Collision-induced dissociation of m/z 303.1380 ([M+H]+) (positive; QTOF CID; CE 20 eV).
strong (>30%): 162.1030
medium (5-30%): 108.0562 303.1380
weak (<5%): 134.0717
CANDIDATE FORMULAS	C13H20ClFN4O (-0.8 ppm), C16H19ClN4 (+3.0 ppm), C12H24ClFO5 (+3.6 ppm), C18H19FO3 (-3.6 ppm); 39 CHNOPSFCl formulas within 10 ppm
FORMULA	C16H19ClN4
FRAGMENTS	162.1030 C9H12N3+; 108.0562 C5H6N3+
SMILES	Clc1ccccc1CNC1CCN(c2ncccn2)CC1
